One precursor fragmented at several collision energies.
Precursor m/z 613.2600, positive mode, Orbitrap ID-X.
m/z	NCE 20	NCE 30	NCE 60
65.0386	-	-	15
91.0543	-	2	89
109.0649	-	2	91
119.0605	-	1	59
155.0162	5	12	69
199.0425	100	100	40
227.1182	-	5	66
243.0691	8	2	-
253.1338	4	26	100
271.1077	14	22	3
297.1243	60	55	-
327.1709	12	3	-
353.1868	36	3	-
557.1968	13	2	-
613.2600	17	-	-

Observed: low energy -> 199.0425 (C9H11O3S+) base peak; high energy -> 253.1338 (C16H17N2O+) base peak.
ADDUCT: [M+H]+
FRAGMENTS: 557.1968 C28H33N2O8S+; 353.1868 C21H25N2O3+; 327.1709 C19H23N2O3+; 297.1243 C17H17N2O3+; 271.1077 C15H15N2O3+; 253.1338 C16H17N2O+; 227.1182 C14H15N2O+; 199.0425 C9H11O3S+
FORMULA: C32H40N2O8S
SMILES: Cc1ccc(S(=O)(=O)OCCOCCOCCOc2ccc(C=Cc3ccc(N(C)C(=O)OC(C)(C)C)cc3)cn2)cc1
